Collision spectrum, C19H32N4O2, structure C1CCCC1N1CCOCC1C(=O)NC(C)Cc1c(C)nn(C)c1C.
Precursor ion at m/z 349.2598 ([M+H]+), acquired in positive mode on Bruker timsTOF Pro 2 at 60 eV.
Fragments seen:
69.0707	4
86.0608	100
94.0660	3
109.0769	5
111.0922	4
123.0924	10
151.1235	27
154.1232	29
